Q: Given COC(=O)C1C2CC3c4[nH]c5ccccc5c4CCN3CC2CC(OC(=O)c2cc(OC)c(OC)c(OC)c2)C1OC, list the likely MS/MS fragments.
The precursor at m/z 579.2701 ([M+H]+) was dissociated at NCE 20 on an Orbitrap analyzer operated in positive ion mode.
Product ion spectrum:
abundant [>30%] at m/z 195.0650 / 367.2014 / 579.2703.
low abundance [<5%] at m/z 335.1758.
